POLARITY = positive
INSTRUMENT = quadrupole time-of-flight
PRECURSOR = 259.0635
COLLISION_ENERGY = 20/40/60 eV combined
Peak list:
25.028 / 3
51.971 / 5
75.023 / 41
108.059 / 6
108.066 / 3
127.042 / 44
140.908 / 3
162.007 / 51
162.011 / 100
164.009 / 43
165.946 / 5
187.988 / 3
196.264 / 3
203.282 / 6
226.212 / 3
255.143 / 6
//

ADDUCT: [M+H-NH3]+
PRECURSOR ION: C14H12ClN2O+
FORMULA: C14H14ClN3O
RDBE: 9
SMILES: NC1CCN(C(=O)c2ccc3ccc(Cl)cc3n2)C1
NAME: (3R)-1-(7-chloroquinoline-2-carbonyl)pyrrolidin-3-amine
